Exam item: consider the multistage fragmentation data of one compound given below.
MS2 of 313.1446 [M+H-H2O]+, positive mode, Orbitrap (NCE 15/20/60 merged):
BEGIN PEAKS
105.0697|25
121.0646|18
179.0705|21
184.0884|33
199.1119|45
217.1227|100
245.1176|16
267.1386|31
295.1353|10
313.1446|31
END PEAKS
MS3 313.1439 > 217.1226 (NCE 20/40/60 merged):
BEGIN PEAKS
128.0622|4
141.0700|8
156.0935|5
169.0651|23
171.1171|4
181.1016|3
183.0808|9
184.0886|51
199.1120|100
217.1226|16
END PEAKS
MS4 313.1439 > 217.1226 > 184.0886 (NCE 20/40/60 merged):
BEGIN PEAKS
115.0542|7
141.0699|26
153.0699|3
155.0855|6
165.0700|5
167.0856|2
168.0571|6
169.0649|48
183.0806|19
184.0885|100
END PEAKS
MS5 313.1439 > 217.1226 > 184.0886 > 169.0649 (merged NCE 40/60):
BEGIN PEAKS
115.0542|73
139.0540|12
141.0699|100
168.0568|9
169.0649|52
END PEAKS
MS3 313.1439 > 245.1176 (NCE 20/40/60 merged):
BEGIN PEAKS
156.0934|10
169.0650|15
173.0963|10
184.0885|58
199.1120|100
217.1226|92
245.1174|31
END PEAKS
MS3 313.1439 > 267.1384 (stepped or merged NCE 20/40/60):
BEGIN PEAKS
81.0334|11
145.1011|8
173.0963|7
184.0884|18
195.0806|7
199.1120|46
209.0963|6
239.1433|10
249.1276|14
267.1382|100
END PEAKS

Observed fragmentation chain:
C19H21O4+ -(C5H4O2)-> C14H17O2+ -(CH5O)-> C13H12O+ -(CH3)-> C12H9O+
C19H21O4+ -(C4H4O)-> C15H17O3+
C19H21O4+ -(CH2O2)-> C18H19O2+
1. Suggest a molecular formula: C19H22O5
2. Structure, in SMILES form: c1cc(C2CC3(C(=O)O2)C(C)CCC2(O)C(C)=CC(=O)CC23)co1
3. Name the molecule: 5'-(furan-3-yl)-4a-hydroxy-4,7-dimethylspiro[5,6,7,8a-tetrahydro-1H-naphthalene-8,3'-oxolane]-2,2'-dione
